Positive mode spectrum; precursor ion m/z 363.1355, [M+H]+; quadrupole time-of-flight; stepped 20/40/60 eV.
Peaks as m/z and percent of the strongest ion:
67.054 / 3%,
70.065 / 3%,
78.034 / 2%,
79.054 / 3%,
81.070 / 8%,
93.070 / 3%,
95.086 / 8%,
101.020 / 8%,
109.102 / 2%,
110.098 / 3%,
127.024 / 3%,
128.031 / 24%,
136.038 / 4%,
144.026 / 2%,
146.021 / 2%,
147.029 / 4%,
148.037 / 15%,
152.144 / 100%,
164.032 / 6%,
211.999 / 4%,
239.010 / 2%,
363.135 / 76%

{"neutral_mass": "362.1276", "formula": "C16H21F3N2O2S", "fragments": "211.999 C6H5F3NO2S+; 152.144 C10H18N+; 148.037 C6H5F3N+; 128.031 C6H4F2N+; 95.086 C7H11+; 81.070 C6H9+; 67.054 C5H7+", "groups": "sulfonamide, pyridine, piperidine, trifluoromethyl", "smiles": "O=S(=O)(c1cccnc1C(F)(F)F)N1CCCC2(CCCCC2)C1"}
